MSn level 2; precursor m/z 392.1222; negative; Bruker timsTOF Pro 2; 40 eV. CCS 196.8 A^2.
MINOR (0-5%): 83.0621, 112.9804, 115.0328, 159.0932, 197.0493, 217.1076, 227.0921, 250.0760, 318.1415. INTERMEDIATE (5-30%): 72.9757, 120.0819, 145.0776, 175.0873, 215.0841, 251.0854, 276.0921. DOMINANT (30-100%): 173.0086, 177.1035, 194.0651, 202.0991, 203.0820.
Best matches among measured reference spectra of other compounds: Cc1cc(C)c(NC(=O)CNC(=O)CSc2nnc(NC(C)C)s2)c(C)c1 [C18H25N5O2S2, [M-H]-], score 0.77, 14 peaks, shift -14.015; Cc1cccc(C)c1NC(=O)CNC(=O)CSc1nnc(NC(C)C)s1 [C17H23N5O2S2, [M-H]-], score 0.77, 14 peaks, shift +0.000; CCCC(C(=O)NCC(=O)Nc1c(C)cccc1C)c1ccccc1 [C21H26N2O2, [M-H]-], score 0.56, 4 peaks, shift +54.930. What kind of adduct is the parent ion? [M-H]-. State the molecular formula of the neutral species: C17H23N5O2S2. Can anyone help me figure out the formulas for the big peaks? 203.0820 C11H11N2O2-, 177.1035 C10H13N2O-, 120.0819 C8H10N-. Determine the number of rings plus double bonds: 9. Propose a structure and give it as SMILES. Cc1cccc(NC(=O)CNC(=O)CSc2nnc(NC(C)C)s2)c1C.
